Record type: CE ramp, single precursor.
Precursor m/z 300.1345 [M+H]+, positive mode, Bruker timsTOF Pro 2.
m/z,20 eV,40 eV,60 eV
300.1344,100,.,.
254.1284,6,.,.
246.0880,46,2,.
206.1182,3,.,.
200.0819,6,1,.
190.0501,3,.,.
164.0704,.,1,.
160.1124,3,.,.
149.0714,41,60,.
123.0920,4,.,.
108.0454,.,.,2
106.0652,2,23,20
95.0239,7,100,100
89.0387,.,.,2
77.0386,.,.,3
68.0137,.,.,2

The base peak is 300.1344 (C16H18N3O3+) when the collision energy is low and 95.0239 (C4H3N2O+) when it is high.
- Main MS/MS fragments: 246.0880 C12H12N3O3+, 149.0714 C8H9N2O+, 106.0652 C7H8N+, 95.0239 C4H3N2O+
- Identify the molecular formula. C16H17N3O3
- Proposed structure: O=C(O)Cc1ccc(NC(=O)c2cnn(CC3CC3)c2)cc1
